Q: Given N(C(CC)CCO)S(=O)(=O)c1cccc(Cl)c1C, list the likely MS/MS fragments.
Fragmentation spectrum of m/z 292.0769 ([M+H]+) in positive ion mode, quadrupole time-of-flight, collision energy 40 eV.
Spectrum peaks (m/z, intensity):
productMz = [69.070, 89.039, 90.047, 91.055, 118.043, 119.050, 125.015, 127.055, 188.978, 220.089]
height = [10.2, 12.7, 14.3, 12.3, 2.9, 4.6, 100.0, 4.0, 2.3, 2.5]
ann = ["C5H9+", "C7H5+", "C7H6+", "C7H7+", "", "", "C7H6Cl+", "", "C7H6ClO2S+", ""]
